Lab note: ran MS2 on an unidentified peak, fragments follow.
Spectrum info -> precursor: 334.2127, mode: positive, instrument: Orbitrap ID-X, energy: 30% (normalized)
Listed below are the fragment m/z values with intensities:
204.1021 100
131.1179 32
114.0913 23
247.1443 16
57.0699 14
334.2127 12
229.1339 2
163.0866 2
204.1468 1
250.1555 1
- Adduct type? [M+H]+
- Which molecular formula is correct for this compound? C18H27N3O3
- Propose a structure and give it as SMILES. CC(C)(C)C(=O)Nc1ccccc1C(=O)NCCN1CCOCC1
- Compound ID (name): 2-[(2,2-dimethylpropanoyl)amino]-N-[2-(4-morpholinyl)ethyl]benzamide
